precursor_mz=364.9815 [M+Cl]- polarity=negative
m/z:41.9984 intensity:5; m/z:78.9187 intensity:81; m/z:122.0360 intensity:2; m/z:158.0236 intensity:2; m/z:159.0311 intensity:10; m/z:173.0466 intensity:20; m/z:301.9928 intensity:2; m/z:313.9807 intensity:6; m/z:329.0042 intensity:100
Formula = C14H11BrN4O
Fragments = 329.0042 C14H10BrN4O-; 313.9807 C13H7BrN4O-; 173.0466 C8H5N4O-; 159.0311 C7H3N4O-; 78.9187 Br-
Neutral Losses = ClH (hydrogen chloride) to 329.0042
Smiles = c1ccc(Br)cc1C(=O)Nc1cnc2cc(C)nn2c1
Instrument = Orbitrap ID-X, MSn scans merged into one pseudo-MS2
Collision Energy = NCE 15/20/40/60 merged
